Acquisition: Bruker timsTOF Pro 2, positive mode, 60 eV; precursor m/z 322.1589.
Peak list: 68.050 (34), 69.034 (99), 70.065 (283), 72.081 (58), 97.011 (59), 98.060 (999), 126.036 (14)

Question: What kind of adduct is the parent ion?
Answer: [M+H]+
Question: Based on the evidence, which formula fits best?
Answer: C16H23N3O2S
Question: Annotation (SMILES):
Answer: O=C(CN1CCCC1=O)NCC(c1cccs1)N1CCCC1
Question: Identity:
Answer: 2-(2-oxopyrrolidin-1-yl)-N-[2-(pyrrolidin-1-yl)-2-(thiophen-2-yl)ethyl]acetamide
